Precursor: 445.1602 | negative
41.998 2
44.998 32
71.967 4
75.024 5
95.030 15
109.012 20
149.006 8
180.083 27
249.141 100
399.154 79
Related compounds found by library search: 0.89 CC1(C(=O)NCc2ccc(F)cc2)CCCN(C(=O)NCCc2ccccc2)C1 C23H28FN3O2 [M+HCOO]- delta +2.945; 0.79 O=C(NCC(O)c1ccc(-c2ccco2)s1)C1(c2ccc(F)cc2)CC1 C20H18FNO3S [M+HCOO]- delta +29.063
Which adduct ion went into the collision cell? [M+HCOO]-
From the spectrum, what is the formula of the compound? C22H25FN2O2S
Label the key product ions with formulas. 399.154 C22H24FN2O2S-; 249.141 C14H18FN2O-; 180.083 C10H11FNO-
Neutral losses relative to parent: CH2O2 (formic acid from the adduct) to 399.154
Do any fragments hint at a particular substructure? 41.998 = cyanate
Which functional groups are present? amide, thioether, benzene ring, piperidine, aryl fluoride
Any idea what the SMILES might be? CC1(C(=O)NCc2cccc(F)c2)CCCN(C(=O)CSc2ccccc2)C1
What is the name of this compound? N-[(3-FLUOROPHENYL)METHYL]-3-METHYL-1-[2-(PHENYLSULFANYL)ACETYL]PIPERIDINE-3-CARBOXAMIDE
MS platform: Orbitrap ID-X, MSn scans merged into one pseudo-MS2
Collision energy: merged NCE 15/20/40/60
